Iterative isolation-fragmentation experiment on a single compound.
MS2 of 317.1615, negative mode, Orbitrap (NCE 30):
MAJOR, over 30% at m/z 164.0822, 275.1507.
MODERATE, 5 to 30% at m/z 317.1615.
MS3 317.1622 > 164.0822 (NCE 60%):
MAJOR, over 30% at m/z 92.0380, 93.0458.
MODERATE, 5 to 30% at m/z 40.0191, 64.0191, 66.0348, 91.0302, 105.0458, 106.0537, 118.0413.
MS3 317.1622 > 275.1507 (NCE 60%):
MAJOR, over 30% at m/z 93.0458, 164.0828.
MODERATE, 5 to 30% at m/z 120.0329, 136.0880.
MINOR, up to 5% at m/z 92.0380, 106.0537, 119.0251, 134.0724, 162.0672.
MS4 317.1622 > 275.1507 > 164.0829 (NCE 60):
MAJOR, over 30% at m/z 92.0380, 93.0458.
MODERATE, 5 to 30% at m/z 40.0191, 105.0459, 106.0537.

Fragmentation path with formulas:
C16H21N4O3- -(C8H11NO2)-> C8H10N3O-
C16H21N4O3- -(C2H2O)-> C14H19N4O2- -(C6H9NO)-> C8H10N3O-
- Anyone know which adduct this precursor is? [M-H]-
- What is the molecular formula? C16H22N4O3
- Identify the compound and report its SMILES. CC(=O)N1CCCC(C(=O)Nc2cc(C(=O)N(C)C)ccn2)C1
